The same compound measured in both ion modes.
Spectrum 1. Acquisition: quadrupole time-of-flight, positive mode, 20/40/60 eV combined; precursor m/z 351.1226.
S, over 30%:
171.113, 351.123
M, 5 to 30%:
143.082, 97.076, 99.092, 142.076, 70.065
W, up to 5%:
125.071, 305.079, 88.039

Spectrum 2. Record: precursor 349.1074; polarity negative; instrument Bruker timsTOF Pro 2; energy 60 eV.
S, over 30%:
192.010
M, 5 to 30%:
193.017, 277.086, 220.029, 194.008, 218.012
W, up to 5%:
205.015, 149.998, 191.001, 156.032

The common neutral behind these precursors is 350.1153 from 351.1226 as [M+H]+; 350.1147 from 349.1074 as [M-H]-.
1. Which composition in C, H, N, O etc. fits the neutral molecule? C16H19ClN4O3
2. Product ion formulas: from the [M+H]+ precursor, 171.113 C8H15N2O2+, 143.082 C6H11N2O2+, 142.076 C6H10N2O2+, 99.092 C5H11N2+, 97.076 C5H9N2+
3. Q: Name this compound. ethyl 4-[(6-chloro-4-oxo-3,4-dihydroquinazolin-2-yl)methyl]piperazine-1-carboxylate
4. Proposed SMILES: CCOC(=O)N1CCN(Cc2nc3ccc(Cl)cc3c(=O)[nH]2)CC1
